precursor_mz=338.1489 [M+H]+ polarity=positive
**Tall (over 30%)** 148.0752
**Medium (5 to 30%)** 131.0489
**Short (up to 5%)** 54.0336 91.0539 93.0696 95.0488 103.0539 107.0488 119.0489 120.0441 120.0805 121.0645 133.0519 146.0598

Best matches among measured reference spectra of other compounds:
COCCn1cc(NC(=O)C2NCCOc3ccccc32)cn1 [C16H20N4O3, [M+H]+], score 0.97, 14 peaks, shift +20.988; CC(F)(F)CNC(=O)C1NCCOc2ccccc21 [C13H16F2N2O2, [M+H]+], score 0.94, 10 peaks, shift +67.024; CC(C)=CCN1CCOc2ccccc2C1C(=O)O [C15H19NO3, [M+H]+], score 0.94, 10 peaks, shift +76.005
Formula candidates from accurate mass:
C13H20N7O2P (0.0 ppm), C12H16FN9O2 (+1.6 ppm), C19H19N3O3 (-3.0 ppm); 24 CHNOPSFCl formulas within 5 ppm
What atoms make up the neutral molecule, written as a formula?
C19H19N3O3
Signature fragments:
91.0539 = benzyl/tropylium
Give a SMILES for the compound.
COc1cc(-c2noc(C3NCCOc4ccccc43)n2)ccc1C
Instrument:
Orbitrap ID-X
Energy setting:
merged NCE 15/20/60
